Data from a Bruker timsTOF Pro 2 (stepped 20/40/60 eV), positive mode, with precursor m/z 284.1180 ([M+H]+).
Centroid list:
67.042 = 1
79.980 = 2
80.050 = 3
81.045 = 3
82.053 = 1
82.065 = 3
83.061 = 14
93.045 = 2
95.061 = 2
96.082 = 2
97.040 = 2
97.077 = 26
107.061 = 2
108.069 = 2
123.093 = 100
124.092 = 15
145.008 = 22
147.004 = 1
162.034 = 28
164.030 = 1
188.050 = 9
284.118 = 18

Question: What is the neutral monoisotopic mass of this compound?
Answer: 283.1103
Question: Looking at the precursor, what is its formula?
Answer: C11H18N5O2S+
Question: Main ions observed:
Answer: 162.034 C4H8N3O2S+, 123.093 C7H11N2+, 97.077 C5H9N2+
Question: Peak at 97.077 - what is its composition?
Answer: C5H9N2+
Question: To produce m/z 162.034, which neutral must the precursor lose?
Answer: C7H10N2
Question: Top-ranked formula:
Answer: C11H17N5O2S
Question: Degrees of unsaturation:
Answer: 6
Question: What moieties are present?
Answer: sulfonamide; pyrazole
Question: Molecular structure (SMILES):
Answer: Cc1c(C(C)NS(=O)(=O)c2cnn(C)c2)cnn1C
